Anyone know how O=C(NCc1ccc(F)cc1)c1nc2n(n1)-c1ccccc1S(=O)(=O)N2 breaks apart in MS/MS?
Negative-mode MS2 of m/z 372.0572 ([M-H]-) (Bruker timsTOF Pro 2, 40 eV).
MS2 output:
mz = { 66.0103,116.0377,118.0290,132.0329,133.0416,157.0520,173.0466,221.0142 };
intensity = { 250,23,23,65,55,206,75,1000 };
Collision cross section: 188.2
